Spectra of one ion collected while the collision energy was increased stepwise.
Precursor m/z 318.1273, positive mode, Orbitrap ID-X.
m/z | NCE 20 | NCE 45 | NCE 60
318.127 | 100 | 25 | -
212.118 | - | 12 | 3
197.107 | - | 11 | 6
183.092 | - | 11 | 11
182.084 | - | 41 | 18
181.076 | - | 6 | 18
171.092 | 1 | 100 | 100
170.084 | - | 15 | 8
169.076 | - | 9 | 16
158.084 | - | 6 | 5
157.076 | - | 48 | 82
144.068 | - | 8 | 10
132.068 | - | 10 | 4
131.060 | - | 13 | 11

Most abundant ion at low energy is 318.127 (C16H20N3O2S+); at high energy it is 171.092 (C11H11N2+).
adduct: [M+H]+
fragments: 212.118 C13H14N3+; 197.107 C13H13N2+; 183.092 C12H11N2+; 182.084 C12H10N2+; 181.076 C12H9N2+; 171.092 C11H11N2+; 170.084 C11H10N2+; 169.076 C11H9N2+
formula: C16H19N3O2S
smiles: O=S(=O)(C1CC1)N1CCC(c2ccc3cccnc3n2)CC1
name: 2-[1-(cyclopropanesulfonyl)piperidin-4-yl]-1,8-naphthyridine
